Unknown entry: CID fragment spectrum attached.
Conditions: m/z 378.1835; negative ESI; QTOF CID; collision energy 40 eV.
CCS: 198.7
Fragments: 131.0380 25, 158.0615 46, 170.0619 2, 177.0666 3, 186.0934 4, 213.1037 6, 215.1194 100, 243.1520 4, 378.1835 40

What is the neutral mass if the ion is [M-H]-? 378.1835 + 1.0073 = 379.1908 Da.
55 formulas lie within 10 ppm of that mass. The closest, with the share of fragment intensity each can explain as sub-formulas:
C19H26FN3O4 +0.1 ppm, 100%
C15H25N9OS +1.3 ppm, 100%
C22H25N3O3 +3.1 ppm, 100%
Candidate C22H25N3O3 preferred (+3.1 ppm, RDBE 12); candidates such as C19H26FN3O4 achieve the same coverage only with more heteroatom kinds.
The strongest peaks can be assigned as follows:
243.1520 C15H19N2O-, loss of C7H5NO2
215.1194 C13H15N2O-, loss of C9H9NO2
213.1037 C13H13N2O-, loss of C9H11NO2
158.0615 C10H8NO-, loss of C12H16N2O2
131.0380 C8H5NO-, loss of C14H19N2O2
Fragment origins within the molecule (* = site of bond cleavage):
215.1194 *N1CCC(C2C(=O)Nc3ccccc32)CC1
213.1037 *N1CCC(C2C(=O)Nc3ccccc32)CC1
131.0380 *C1C(=O)Nc2ccccc21
This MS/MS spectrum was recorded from CCOc1nc(C)ccc1C(=O)N1CCC(C2C(=O)Nc3ccccc32)CC1, which has the formula C22H25N3O3.
Caveat: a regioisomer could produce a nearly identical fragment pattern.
